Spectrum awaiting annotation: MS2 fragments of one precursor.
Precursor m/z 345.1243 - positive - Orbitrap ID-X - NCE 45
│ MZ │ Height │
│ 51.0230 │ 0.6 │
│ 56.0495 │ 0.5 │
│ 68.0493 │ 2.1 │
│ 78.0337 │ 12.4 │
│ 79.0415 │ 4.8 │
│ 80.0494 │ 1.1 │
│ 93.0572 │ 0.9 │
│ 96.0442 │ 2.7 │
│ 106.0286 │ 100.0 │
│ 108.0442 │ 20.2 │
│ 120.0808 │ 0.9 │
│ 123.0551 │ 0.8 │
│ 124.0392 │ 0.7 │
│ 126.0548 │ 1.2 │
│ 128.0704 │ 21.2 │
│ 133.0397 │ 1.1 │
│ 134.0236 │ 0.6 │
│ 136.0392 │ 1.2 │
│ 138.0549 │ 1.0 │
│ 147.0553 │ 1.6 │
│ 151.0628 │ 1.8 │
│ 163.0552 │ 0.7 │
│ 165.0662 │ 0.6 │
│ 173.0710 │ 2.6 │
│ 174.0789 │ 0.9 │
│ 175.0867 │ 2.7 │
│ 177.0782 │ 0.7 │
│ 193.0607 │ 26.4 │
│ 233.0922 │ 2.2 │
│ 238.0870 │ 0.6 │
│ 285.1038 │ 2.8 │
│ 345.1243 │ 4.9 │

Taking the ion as [M+H]+, the neutral mass is 345.1243 - 1.0073 = 344.1170 Da.
Of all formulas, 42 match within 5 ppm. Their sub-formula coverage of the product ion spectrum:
C18H17FN2O4 -0.6 ppm, 100%
C11H14F2N8O3 +3.9 ppm, 100%
C15H18F2N2O5 -3.9 ppm, 100%
C13H20N4O5S +4.6 ppm, 100%
The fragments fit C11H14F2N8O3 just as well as C18H17FN2O4, but the true formula is C18H17FN2O4 (-0.6 ppm, RDBE 11).
Product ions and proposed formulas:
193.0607 C9H9N2O3+, loss of C9H9FO
128.0704 C6H10NO2+, loss of C12H8FNO2
108.0442 C6H6NO+, loss of C12H12FNO3
106.0286 C6H4NO+, loss of C12H14FNO3
79.0415 C5H5N+, loss of C13H13FNO4
78.0337 C5H4N+, loss of C13H14FNO4
Product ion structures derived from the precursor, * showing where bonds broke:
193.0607 *C(C(=O)OC)N(*)C(=O)c1cccnc1
128.0704 *C1CC(C(=O)OC)N(*)C1
108.0442 *C(=O)c1cccnc1
106.0286 *C(=O)c1cccnc1
Identified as COC(=O)C1CC(Oc2ccccc2F)CN1C(=O)c1cccnc1 (molecular formula C18H17FN2O4).
